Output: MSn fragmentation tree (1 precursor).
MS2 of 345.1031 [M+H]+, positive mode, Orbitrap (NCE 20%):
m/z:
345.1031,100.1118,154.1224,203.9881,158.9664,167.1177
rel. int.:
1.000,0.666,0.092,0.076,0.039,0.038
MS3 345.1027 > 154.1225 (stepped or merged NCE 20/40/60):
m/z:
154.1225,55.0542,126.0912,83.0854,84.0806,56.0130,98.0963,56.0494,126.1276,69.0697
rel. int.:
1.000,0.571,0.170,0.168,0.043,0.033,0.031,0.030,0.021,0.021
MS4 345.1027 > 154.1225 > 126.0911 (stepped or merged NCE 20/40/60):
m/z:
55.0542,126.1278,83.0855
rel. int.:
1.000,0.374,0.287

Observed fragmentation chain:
C15H22ClN2O3S+ -(C6H6ClNO2S)-> C9H16NO+ -(C2H4)-> C7H12NO+
Q: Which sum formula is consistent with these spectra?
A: C15H21ClN2O3S
Q: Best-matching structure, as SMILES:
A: S(=O)(=O)(NCCC(=O)N1CCC(C)CC1)c1ccc(Cl)cc1
